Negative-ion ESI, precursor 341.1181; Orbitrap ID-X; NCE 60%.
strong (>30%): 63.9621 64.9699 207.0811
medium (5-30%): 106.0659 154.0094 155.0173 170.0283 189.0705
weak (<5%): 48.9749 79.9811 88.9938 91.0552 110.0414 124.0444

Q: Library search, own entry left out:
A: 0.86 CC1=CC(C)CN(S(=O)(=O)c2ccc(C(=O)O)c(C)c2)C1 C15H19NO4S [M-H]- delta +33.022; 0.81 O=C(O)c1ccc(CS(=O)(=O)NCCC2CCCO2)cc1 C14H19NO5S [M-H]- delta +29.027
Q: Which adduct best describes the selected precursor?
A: [M-H]-
Q: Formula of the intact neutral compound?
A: C15H22N2O5S
Q: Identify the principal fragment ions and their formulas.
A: 207.0811 C7H15N2O3S-, 170.0283 C7H8NO2S-, 155.0173 C7H7O2S-, 64.9699 HO2S-, 63.9621 O2S-
Q: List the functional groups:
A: carboxylic acid; tertiary amine; sulfonamide; benzene ring
Q: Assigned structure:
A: Cc1cc(C(=O)O)ccc1S(=O)(=O)NCCN1CCCOCC1
Q: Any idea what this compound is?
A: 3-methyl-4-{[2-(1,4-oxazepan-4-yl)ethyl]sulfamoyl}benzoic acid
